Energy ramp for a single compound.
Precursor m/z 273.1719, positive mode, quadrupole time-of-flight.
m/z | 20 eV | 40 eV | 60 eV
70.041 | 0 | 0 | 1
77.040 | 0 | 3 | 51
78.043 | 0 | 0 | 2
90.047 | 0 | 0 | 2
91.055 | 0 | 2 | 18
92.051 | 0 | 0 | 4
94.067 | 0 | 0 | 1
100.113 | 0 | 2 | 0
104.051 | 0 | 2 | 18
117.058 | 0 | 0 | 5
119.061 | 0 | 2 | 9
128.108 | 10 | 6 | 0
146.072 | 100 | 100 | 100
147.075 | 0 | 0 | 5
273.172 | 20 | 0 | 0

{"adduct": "[M+H]+", "formula": "C15H20N4O", "name": "4,4-dimethyl-N-[(4-phenyl-4H-1,2,4-triazol-3-yl)methyl]oxolan-3-amine", "smiles": "CC1(C)COCC1NCc1nncn1-c1ccccc1"}
